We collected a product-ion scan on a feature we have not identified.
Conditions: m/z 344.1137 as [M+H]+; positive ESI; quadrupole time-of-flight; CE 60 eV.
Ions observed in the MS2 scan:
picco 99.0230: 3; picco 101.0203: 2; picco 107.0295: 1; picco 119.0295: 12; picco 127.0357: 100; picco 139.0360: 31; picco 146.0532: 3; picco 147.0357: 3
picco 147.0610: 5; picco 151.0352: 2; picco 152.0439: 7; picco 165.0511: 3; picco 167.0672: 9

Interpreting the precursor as [M+H]+ gives M = 344.1137 - 1.0073, i.e. 343.1064 Da.
Formula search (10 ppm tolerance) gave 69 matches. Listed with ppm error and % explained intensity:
C16H17ClF3N3 +0.3 ppm, 100%
C16H19F2NO3S +3.1 ppm, 100%
C17H12F3N5 +5.7 ppm, 100%
Although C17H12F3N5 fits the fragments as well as C16H19F2NO3S does, the formula is C16H19F2NO3S (+3.1 ppm, RDBE 7).
Subformula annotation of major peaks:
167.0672 C10H9F2+, loss of C6H11NO3S
152.0439 C9H6F2+, loss of C7H14NO3S
139.0360 C8H5F2+, loss of C8H15NO3S
127.0357 C7H5F2+, loss of C9H15NO3S
119.0295 C8H4F+, loss of C8H16FNO3S
For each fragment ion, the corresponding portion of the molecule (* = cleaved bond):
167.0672 *C1(c2ccc(F)cc2F)CCC1
We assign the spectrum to 1-(2,4-difluorophenyl)-N-[(2S,3S)-2-methyl-1,1-dioxo-1lambda6-thiolan-3-yl]cyclobutane-1-carboxamide, formula C16H19F2NO3S, SMILES CC1C(NC(=O)C2(c3ccc(F)cc3F)CCC2)CCS1(=O)=O.
